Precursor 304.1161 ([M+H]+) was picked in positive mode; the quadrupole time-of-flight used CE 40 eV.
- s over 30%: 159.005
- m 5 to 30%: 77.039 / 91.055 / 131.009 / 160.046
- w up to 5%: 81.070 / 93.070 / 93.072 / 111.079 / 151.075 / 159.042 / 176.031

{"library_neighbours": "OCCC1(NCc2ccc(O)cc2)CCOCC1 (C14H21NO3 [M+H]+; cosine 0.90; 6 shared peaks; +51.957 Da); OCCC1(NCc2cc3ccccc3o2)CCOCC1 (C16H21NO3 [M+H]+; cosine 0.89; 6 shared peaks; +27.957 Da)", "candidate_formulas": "C14H16F3NO3 (+2.0 ppm), C8H21N3O7S (-4.0 ppm), C17H15F2NO2 (+5.7 ppm), C17H21NS2 (-9.0 ppm); 44 CHNOPSFCl formulas within 10 ppm", "formula": "C14H16F3NO3", "diagnostic_ions": "77.039 = phenyl", "groups": "amide; alcohol; benzene ring; aryl fluoride", "smiles": "O=C(NCC1(CCO)CCOC1)c1cc(F)c(F)c(F)c1"}
